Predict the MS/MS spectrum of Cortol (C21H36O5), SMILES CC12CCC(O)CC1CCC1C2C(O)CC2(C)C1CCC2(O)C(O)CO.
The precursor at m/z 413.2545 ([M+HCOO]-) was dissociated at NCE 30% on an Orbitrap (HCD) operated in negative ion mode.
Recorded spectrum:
Moderate (5-30%):
367.2477 [C21H35O5-]
Intense (>30%):
44.9977
